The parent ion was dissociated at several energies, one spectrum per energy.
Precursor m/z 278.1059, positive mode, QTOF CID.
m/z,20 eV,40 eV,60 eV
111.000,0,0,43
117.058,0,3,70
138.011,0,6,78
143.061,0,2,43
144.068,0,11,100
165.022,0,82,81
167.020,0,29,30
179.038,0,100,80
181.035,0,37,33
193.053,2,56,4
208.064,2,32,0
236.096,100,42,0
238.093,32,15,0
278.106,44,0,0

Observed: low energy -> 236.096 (C12H15ClN3+) base peak; high energy -> 144.068 (C9H8N2+) base peak.
- Which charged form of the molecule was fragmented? [M+H]+
- Annotated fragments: 236.096 C12H15ClN3+, 208.064 C10H11ClN3+, 193.053 C10H10ClN2+, 179.038 C9H8ClN2+, 165.022 C8H6ClN2+, 144.068 C9H8N2+, 143.061 C9H7N2+, 138.011 C7H5ClN+
- Molecular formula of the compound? C14H16ClN3O
- Structural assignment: N#Cc1ccc(Cl)cc1N1CCCN(C(C)=O)CC1
- What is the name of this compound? 2-(4-acetyl-1,4-diazepan-1-yl)-4-chlorobenzonitrile
